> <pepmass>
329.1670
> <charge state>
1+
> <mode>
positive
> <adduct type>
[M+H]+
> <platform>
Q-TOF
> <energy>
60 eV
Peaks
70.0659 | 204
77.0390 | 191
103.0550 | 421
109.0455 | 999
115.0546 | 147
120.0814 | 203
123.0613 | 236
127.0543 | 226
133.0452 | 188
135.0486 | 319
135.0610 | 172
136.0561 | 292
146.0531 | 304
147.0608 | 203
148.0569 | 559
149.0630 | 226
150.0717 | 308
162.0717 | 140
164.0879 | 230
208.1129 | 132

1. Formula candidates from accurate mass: C21H25ClO (+1.0 ppm), C19H21FN2O2 (+3.1 ppm), C9H19F3N8O2 (+4.3 ppm), C24H21F (-9.2 ppm); 43 CHNOPSFCl formulas within 10 ppm
2. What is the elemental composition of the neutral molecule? C19H21FN2O2
3. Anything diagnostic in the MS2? 109.0455 = fluorobenzyl; 77.0390 = phenyl
4. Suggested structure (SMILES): CC(C(=O)Nc1ccccc1)N1CCOC(c2cccc(F)c2)C1
